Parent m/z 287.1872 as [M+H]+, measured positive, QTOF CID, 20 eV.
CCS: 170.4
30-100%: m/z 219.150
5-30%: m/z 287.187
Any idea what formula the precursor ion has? C16H23N4O+. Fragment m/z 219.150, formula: C13H19N2O+. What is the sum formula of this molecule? C16H22N4O. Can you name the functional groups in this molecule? amide; nitrile; pyrrolidine; pyrazole. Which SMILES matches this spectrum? N#CC1(C(=O)N2CCCC2Cn2cccn2)CCCCC1.
